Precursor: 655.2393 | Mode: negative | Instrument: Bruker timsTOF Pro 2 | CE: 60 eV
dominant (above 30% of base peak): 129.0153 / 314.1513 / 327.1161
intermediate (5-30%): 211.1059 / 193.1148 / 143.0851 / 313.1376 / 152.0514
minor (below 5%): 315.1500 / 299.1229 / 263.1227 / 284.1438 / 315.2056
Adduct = [2M-H]-
Formula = C15H18F2N2O4
Fragments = 327.1161 C15H17F2N2O4-, 152.0514 C8H7FNO-
Smiles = CC(Oc1cccc(F)c1F)C(=O)N1CCN(CC(=O)O)CC1
